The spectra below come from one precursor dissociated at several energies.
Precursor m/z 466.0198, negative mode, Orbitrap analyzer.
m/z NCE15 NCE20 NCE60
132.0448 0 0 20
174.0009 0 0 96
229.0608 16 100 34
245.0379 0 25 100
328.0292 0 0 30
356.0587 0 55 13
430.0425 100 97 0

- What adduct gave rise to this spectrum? [M+Cl]-
- Assign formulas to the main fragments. 430.0425 C20H14ClFN3O3S-; 132.0448 C8H6NO-
- Which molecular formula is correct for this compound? C20H15ClFN3O3S
- What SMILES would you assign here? CCn1c(SCC(=O)Nc2ccc(F)c(Cl)c2)nc2c(oc3ccccc32)c1=O
